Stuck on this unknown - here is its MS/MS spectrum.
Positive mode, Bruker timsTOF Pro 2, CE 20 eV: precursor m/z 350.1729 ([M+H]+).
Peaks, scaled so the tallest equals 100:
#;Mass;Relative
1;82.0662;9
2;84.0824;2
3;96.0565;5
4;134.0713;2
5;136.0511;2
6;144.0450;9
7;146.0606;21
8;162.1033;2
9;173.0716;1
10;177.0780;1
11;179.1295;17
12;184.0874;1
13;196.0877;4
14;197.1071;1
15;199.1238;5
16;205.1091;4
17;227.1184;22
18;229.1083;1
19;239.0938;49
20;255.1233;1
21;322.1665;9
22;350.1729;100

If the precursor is [M+H]+, then M = 350.1729 - 1.0073 = 349.1656 Da.
Taking C18H19N7O from the 50 candidates at 10 ppm (+1.5 ppm error, RDBE 13).
Fragment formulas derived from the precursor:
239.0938 C13H11N4O+, loss of C5H9N3
205.1091 C10H13N4O+, loss of C8H7N3
179.1295 C9H15N4+, loss of C9H5N3O
96.0565 C4H6N3+, loss of C14H14N4O
82.0662 C5H8N+, loss of C13H12N6O
Portions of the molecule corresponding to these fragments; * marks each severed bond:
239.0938 *CCN(CC*)C(=O)c1cn(-c2ccccc2)nn1
205.1091 *C(=O)N1CCC(Nc2cccnn2)CC1
179.1295 *N1CCC(Nc2cccnn2)CC1
96.0565 *Nc1cccnn1
It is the C18H19N7O compound drawn as O=C(c1cn(-c2ccccc2)nn1)N1CCC(Nc2cccnn2)CC1.
